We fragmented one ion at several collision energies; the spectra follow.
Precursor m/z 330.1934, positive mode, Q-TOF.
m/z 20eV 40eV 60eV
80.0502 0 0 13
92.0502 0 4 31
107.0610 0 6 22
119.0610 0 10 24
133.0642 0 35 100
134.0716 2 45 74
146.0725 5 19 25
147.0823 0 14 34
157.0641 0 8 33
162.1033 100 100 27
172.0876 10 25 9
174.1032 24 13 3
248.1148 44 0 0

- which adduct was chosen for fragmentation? [M+H]+
- Annotated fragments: 248.1148 C11H14N5O2+; 92.0502 C6H6N+; 80.0502 C5H6N+
- Which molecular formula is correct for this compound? C17H23N5O2
- Structure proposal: CCc1nnnn1-c1ccccc1NC(=O)COC1CCCCC1
